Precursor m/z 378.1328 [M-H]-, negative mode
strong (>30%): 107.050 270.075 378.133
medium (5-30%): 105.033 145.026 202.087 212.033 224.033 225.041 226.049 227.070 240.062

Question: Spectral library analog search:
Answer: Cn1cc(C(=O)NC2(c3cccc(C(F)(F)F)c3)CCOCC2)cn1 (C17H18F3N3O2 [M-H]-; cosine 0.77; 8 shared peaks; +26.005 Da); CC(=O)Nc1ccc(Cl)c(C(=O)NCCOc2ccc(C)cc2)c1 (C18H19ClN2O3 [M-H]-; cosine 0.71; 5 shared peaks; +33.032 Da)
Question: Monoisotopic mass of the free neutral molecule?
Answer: 379.1395
Question: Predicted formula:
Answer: C20H20F3NO3
Question: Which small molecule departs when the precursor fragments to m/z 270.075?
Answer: C7H8O
Question: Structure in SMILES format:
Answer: O=C(NC1(c2cccc(C(F)(F)F)c2)CCOCC1)c1occ2c1CCC2
Question: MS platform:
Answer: Bruker timsTOF Pro 2
Question: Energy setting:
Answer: 40 eV
Question: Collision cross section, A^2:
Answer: 190.2
